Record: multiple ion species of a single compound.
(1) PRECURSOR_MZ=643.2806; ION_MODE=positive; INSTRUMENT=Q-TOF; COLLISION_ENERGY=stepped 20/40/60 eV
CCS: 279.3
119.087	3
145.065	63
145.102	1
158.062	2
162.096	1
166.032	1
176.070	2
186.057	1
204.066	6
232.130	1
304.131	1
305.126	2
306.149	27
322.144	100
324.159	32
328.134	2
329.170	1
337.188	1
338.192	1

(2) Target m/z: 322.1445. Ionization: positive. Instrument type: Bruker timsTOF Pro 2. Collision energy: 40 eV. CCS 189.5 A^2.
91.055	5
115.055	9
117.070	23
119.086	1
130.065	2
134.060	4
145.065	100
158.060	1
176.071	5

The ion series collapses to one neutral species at 321.1367 from 643.2806 as [2M+H]+, 321.1372 from 322.1445 as [M+H]+.
{"formula": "C20H19NO3", "fragments": "from the [M+H]+ precursor, 176.071 C10H10NO2+, 145.065 C10H9O+, 117.070 C9H9+, 115.055 C9H7+, 91.055 C7H7+", "smiles": "O=C(Nc1ccc(C2CC2C(=O)O)cc1)c1ccc2c(c1)CCC2"}
